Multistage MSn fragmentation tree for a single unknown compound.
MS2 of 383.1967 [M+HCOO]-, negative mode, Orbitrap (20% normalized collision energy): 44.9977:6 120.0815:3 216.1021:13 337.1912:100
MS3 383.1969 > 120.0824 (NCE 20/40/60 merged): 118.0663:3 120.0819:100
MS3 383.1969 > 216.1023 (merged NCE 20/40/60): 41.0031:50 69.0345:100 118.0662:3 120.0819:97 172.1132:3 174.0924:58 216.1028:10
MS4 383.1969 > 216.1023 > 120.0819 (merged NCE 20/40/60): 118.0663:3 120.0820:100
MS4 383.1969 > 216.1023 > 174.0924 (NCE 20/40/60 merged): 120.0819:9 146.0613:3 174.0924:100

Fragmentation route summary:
C22H27N2O4- -(C14H17NO4)-> C8H10N-
C22H27N2O4- -(C9H13NO2)-> C13H14NO2- -(C5H4O2)-> C8H10N-
C22H27N2O4- -(C9H13NO2)-> C13H14NO2- -(C2H2O)-> C11H12NO-
What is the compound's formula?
C21H26N2O2
Putative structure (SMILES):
Cc1ccc(NC(=O)CCCC(=O)Nc2ccc(C)c(C)c2)cc1C
